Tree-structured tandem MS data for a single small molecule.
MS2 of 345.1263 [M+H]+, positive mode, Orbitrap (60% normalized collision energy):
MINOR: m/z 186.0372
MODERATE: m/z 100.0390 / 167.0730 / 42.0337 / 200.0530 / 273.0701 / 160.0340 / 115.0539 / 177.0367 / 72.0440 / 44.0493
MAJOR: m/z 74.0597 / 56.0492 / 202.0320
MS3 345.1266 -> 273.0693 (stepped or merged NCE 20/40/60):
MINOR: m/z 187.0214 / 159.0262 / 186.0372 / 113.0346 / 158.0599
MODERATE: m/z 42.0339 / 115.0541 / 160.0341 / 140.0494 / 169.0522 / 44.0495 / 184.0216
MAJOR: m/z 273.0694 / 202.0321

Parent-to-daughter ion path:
C18H21N2O3S+ -(C4H8O)-> C14H13N2O2S+
Question: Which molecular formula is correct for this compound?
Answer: C18H20N2O3S
Question: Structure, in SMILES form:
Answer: CC(C)OCC1C(=O)N(c2cccc(-c3cccs3)c2)C(=O)N1C
